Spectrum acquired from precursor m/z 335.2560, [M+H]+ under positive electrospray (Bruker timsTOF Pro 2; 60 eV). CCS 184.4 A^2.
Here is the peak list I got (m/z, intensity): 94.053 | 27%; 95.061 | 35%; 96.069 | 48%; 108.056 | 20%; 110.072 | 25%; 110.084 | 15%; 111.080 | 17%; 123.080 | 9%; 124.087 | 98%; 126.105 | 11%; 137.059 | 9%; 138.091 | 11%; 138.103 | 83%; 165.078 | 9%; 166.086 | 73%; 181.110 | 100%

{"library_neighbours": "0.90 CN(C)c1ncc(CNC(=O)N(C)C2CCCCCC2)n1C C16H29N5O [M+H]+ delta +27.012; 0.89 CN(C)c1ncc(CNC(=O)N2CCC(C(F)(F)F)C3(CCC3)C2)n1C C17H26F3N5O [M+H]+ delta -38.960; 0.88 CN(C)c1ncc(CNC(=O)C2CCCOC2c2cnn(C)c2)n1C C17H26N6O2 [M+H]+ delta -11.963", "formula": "C17H30N6O", "fragments": "181.110 C8H13N4O+; 138.103 C7H12N3+; 124.087 C6H10N3+", "groups": "tertiary amine, urea, imidazole", "name": "4-cyclopropyl-N-{[2-(dimethylamino)-1-methyl-1H-imidazol-5-yl]methyl}-6-methyl-1,4-diazepane-1-carboxamide", "smiles": "CC1CN(C(=O)NCc2cnc(N(C)C)n2C)CCN(C2CC2)C1"}
